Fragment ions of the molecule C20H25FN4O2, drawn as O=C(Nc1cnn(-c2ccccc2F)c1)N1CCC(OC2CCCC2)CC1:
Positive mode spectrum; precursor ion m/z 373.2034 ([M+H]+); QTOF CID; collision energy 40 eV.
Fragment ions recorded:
84.081 | 999 / 204.057 | 313 / 128.071 | 291 / 110.060 | 60 / 102.091 | 51 / 67.054 | 40 / 287.129 | 34 / 216.057 | 33 / 176.062 | 31
Collision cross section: 200.5
